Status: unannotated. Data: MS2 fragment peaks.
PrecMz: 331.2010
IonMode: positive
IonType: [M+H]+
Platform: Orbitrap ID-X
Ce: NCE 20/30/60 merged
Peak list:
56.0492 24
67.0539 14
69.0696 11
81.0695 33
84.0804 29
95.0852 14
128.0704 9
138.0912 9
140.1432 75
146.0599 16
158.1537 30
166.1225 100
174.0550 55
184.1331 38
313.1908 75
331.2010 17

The [M+H]+ assignment implies a neutral mass of 331.2010 - 1.0073 = 330.1937 Da.
Q: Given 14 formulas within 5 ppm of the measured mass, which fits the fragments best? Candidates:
C14H27ClN6O +0.7 ppm, 74%
C13H27N6O2P +1.3 ppm, 73%
C19H26N2O3 -1.9 ppm, 100%
C12H23FN8O2 +2.8 ppm, 73%
C12H26N8OS -4.0 ppm, 88%
C19H26N2O3 accounts for the largest share of fragment intensity and is selected (-1.9 ppm, RDBE 8).
The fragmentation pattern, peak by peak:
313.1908 C19H25N2O2+, loss of water (H2O)
184.1331 C10H18NO2+, loss of C9H9NO
174.0550 C10H8NO2+, loss of C9H19NO
166.1225 C10H16NO+, loss of C9H11NO2
140.1432 C9H18N+, loss of C10H9NO3
Spectrum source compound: CC(C)(O)CC1CCN(C(=O)c2cc3cc(OC)ccc3[nH]2)CC1, C19H26N2O3.
